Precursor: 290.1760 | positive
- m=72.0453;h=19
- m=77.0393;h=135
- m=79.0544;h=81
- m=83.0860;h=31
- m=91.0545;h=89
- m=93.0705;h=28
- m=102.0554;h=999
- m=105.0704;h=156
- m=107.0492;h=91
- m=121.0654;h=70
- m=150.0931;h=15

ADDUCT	[M+H]+
CANDIDATE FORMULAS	C17H23NO3 (+3.2 ppm), C15H25F2NS (+4.0 ppm), C7H21F2N7O3 (+4.6 ppm), C12H24ClN5O (+6.2 ppm); 12 CHNOPSFCl formulas within 10 ppm
FORMULA	C17H23NO3
FRAGMENTS	107.0492 C7H7O+, 105.0704 C8H9+, 102.0554 C4H8NO2+, 91.0545 C7H7+, 77.0393 C6H5+
SMILES	O=C(COC1CCCCC1)N1CCOc2ccccc2C1
INSTRUMENT	Bruker timsTOF Pro 2
COLLISION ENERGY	60 eV
CCS	170.8
